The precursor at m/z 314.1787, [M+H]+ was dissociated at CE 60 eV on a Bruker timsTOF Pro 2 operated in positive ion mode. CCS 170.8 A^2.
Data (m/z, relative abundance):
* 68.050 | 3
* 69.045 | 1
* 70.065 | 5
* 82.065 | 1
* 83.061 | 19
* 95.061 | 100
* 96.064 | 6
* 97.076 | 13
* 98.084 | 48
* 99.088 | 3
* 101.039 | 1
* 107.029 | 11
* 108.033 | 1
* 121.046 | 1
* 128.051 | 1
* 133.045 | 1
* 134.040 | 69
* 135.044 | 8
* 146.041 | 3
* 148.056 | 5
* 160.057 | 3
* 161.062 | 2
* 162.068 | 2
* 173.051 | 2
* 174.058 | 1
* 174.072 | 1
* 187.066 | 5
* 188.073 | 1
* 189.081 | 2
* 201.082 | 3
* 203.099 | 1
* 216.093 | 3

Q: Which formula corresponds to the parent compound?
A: C17H20FN5
Q: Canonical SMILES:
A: Cn1ccnc1CN1CCN(Cc2ccc(F)cc2C#N)CC1
